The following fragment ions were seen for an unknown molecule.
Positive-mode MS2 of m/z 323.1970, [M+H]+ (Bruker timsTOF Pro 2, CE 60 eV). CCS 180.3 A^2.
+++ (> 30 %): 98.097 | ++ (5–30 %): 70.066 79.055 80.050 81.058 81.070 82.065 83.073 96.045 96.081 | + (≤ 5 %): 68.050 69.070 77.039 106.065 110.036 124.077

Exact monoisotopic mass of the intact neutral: 322.1893. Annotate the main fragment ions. 98.097 C6H12N+, 96.045 C5H6NO+, 70.066 C4H8N+. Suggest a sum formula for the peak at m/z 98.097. C6H12N+. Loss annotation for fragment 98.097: C11H15NO4. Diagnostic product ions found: 77.039 = phenyl. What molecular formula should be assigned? C17H26N2O4. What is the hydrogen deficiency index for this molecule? 6. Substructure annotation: alcohol; methoxy; urea; benzene ring; piperidine. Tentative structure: COc1ccc(OC(C)CNC(=O)N2CCCC(C)(O)C2)cc1.
